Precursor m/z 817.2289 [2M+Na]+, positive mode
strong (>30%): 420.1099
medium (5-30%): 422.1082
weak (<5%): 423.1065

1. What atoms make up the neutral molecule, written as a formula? C21H20ClN3O3
2. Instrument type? Bruker timsTOF Pro 2
3. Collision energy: 40 eV
4. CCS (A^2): 277.5
